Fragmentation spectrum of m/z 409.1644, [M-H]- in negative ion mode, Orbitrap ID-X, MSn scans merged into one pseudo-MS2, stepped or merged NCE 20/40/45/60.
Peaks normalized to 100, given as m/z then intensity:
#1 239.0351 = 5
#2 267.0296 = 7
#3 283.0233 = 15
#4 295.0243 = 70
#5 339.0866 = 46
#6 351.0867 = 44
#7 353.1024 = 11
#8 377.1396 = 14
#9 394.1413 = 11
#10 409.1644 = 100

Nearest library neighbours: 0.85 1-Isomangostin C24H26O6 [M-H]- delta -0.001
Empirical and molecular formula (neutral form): C24H26O6
Top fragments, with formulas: 351.0867 C20H15O6-, 339.0866 C19H15O6-, 283.0233 C15H7O6-
Ontology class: Organoheterocyclic compounds / Benzopyrans
Functional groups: phenol, methoxy, benzene ring, prenyl
Compound: 3-isomangostin
Deduced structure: COc1c(O)cc2oc3cc4c(c(O)c3c(=O)c2c1CC=C(C)C)CCC(C)(C)O4
